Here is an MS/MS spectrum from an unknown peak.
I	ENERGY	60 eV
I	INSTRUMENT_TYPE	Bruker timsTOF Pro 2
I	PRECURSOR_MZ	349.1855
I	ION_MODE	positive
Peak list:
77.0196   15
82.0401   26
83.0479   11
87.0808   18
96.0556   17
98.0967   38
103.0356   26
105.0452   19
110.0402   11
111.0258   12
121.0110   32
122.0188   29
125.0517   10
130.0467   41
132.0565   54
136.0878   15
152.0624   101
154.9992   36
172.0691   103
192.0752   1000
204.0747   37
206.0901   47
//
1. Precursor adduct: [M+H]+
2. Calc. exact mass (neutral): 348.1773
3. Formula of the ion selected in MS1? C15H24F3N4O2+
4. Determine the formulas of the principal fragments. 206.0901 C8H11F3N3+, 204.0747 C8H9F3N3+, 192.0752 C7H9F3N3+, 152.0624 C7H7FN3+, 98.0967 C6H12N+
5. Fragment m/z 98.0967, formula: C6H12N+
6. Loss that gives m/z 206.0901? C7H13NO2
7. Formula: C15H23F3N4O2
8. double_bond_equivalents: 5
9. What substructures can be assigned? amide, methoxy, trifluoromethyl
10. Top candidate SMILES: CCCC(OC)C(=O)N(C)Cc1nnc2n1CC(C(F)(F)F)CC2
